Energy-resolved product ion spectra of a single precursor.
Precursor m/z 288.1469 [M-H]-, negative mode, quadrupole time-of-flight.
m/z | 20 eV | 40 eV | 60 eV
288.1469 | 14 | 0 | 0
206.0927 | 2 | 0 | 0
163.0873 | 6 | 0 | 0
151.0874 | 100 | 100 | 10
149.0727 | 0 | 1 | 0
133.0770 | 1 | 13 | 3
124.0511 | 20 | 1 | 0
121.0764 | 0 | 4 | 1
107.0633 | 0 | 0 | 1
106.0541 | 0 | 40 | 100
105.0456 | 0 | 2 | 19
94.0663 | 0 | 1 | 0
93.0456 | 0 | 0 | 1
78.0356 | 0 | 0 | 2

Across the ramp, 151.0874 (C8H11N2O-) is the base peak at the low end and 106.0541 (C6H6N2-) at the high end.
formula	C14H19N5O2
smiles	Cn1nccc1C(=O)NCC1CCCOC1c1cn[nH]c1
